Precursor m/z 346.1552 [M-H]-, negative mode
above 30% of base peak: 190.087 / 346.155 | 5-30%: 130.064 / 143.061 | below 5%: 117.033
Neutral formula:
C21H21N3O2
Determine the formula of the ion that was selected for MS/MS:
C21H20N3O2-
Note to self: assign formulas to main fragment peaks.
190.087 C11H12NO2-; 143.061 C9H7N2-; 130.064 C9H8N-; 117.033 C8H5O-
IHD?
13
Deduced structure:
COc1ccccc1C1CC1C(=O)NCc1ncc(-c2ccccc2)[nH]1
Instrument:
Bruker timsTOF Pro 2
Collision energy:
stepped 20/40/60 eV
Collision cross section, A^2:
200.2
